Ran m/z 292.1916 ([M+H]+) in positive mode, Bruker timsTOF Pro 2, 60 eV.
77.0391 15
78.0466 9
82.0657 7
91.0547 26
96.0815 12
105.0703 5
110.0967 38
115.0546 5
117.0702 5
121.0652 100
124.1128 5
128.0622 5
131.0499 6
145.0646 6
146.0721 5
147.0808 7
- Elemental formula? C17H25NO3
- Exercise: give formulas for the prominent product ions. 147.0808 C10H11O+, 121.0652 C8H9O+, 110.0967 C7H12N+, 96.0815 C6H10N+, 91.0547 C7H7+, 82.0657 C5H8N+, 78.0466 C6H6+, 77.0391 C6H5+
- Informative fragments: 121.0652 = methoxybenzyl; 91.0547 = benzyl/tropylium; 77.0391 = phenyl
- Which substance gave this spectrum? 2-{4-[(4-methoxyphenyl)methyl]piperidin-1-yl}butanoic acid
- Which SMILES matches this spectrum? c1cc(CC2CCN(C(CC)C(=O)O)CC2)ccc1OC
